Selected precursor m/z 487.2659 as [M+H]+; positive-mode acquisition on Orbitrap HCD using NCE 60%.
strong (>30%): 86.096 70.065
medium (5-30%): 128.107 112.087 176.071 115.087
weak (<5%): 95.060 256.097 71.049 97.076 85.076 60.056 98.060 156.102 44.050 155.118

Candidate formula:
C24H34N6O5
Structure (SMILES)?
N(C(=O)C(CC(C)C)NC(C)=O)C(CCCN=C(N)N)C(=O)Nc1ccc2c(C)cc(=O)oc2c1
Identity:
Ac-Leu-Arg-AMC
